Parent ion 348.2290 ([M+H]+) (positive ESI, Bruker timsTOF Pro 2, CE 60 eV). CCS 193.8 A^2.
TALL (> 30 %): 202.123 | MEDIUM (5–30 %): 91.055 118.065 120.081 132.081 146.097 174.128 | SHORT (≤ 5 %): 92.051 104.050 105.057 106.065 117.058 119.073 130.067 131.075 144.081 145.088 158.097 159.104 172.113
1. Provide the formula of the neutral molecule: C19H29N3O3
2. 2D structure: O=C(NCC1(CO)COCCN1)c1ccc(N2CCCCCC2)cc1
